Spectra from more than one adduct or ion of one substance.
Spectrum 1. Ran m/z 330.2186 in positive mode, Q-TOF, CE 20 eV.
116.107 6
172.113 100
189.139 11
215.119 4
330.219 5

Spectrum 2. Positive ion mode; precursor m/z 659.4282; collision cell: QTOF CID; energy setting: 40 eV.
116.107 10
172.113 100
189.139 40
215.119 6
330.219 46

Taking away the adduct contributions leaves 329.2113 from 330.2186 as [M+H]+, 329.2105 from 659.4282 as [2M+H]+.
Formula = C19H27N3O2
Fragments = from the [M+H]+ precursor, 215.119 C13H15N2O+; 189.139 C12H17N2+; 172.113 C12H14N+; 116.107 C6H14NO+
Name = 3-[2-(7-ethyl-1H-indol-3-yl)ethyl]-1-(4-hydroxycyclohexyl)urea
Smiles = CCc1cccc2c(CCNC(=O)NC3CCC(O)CC3)c[nH]c12
